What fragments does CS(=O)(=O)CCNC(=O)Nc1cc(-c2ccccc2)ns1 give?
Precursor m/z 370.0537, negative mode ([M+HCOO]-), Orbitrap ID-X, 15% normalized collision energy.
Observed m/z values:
BEGIN PEAKS
- m/z = 41.9979 int = 79 id = CNO-
- m/z = 175.0324 int = 149
- m/z = 218.0379 int = 48
- m/z = 324.0465 int = 1000
END PEAKS
